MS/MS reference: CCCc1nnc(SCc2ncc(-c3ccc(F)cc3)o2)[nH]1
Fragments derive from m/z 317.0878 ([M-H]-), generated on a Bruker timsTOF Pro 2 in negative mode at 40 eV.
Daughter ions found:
- (110.0722, 4)
- (113.0309, 56)
- (141.0366, 100)
- (142.0442, 43)
- (154.0435, 4)
Ion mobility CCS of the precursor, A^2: 172.1
